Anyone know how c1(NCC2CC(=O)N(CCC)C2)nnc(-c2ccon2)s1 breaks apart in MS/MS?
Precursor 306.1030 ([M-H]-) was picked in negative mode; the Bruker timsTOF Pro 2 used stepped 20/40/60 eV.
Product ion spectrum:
+++ (>30%)	68.014 [C3H2NO-], 306.103 [C13H16N5O2S-]
++ (5-30%)	93.010, 193.109, 255.092
+ (<5%)	220.122, 278.109 [C12H16N5OS-]
Collision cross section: 186.3
